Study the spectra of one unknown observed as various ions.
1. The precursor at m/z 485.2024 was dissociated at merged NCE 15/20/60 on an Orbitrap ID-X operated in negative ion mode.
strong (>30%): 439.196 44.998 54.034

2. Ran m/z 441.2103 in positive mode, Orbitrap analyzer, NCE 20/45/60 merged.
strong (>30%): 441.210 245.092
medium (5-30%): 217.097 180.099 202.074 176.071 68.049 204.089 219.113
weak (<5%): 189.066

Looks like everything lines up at 440.2042 from 485.2024 as [M+HCOO]-, 440.2030 from 441.2103 as [M+H]+ neutral.
Which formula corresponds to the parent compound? C21H27F3N4O3
Major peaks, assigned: from the [M+H]+ precursor, 245.092 C13H13N2O3+; 217.097 C12H13N2O2+; 202.074 C11H10N2O2+; 180.099 C8H13F3N+; 68.049 C4H6N+
What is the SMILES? COc1ccc(OC)c(-c2cc(C(=O)NCC3CCN(CC(F)(F)F)CC3)n(C)n2)c1
